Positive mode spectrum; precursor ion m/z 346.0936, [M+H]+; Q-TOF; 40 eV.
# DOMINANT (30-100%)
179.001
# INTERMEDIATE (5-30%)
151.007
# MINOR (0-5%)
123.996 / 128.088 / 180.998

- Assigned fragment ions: 179.001 C8H4ClN2O+
- Which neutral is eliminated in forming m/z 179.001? C7H12F3N
- Formula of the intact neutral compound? C15H15ClF3N3O
- What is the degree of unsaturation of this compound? 8
- What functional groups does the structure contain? amide; pyridine; pyrrolidine; pyrazole; trifluoromethyl; aryl chloride
- What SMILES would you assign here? CC1(C)C(C(F)(F)F)CCN1C(=O)c1cc2cc(Cl)ccn2n1
